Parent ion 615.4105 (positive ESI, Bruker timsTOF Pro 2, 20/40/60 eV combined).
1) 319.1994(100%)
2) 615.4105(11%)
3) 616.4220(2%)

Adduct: [2M+Na]+
Formula: C16H28N2O3
Precursor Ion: C32H56N4NaO6+
